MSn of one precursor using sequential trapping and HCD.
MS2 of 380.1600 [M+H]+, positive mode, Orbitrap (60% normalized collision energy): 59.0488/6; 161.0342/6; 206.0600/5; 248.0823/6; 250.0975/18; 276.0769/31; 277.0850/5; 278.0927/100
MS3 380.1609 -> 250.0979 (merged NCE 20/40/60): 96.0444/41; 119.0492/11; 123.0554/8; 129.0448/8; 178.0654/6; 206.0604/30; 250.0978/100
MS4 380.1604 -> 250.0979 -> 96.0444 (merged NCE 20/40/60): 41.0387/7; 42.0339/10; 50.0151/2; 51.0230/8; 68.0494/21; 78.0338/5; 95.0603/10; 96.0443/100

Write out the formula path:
C21H22N3O4+ -(C6H10O3)-> C15H12N3O+
Elemental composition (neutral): C21H21N3O4. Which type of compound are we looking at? Benzodiazines. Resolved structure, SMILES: c12cc(OCCO)c(OCCOC)cc1ncnc2Nc1cccc(C#C)c1.
